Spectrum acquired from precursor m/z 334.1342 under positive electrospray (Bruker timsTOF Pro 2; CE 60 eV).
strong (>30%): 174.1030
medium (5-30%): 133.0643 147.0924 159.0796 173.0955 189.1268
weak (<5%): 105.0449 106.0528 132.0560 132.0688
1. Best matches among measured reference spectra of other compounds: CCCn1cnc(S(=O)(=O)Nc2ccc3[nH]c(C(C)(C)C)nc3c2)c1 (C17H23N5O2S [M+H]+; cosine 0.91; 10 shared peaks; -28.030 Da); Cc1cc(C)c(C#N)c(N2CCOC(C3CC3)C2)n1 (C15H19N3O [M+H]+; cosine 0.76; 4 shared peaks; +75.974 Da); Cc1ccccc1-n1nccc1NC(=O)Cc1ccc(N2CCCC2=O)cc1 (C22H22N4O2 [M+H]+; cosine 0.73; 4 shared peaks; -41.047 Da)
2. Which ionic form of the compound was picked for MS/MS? [M+H]+
3. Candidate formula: C15H19N5O2S
4. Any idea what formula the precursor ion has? C15H20N5O2S+
5. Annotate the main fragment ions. 174.1030 C10H12N3+; 132.0560 C7H6N3+
6. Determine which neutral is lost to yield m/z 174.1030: C5H8N2O2S
7. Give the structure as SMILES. Cn1cc(S(=O)(=O)Nc2ccc3[nH]c(C(C)(C)C)nc3c2)cn1
